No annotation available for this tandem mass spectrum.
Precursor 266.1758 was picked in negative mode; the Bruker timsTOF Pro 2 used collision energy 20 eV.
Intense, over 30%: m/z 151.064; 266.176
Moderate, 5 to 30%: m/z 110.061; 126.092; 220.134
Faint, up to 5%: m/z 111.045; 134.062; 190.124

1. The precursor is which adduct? [M-H]-
2. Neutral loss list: C2H6O (ethanol) to 220.134
3. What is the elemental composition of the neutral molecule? C15H25NO3
4. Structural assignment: C1(C)(C)C(OCC)CC1(CO)NC(=O)C1CC=CC1
